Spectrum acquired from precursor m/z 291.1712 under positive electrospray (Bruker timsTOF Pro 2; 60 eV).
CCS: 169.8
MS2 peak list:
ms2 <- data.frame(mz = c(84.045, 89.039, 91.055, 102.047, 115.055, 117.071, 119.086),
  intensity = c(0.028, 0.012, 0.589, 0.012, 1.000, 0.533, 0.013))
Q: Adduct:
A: [M+H]+
Q: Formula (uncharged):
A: C16H22N2O3
Q: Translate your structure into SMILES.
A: NC(=O)CC1CN(Cc2cccc3c2CCOC3)CCO1
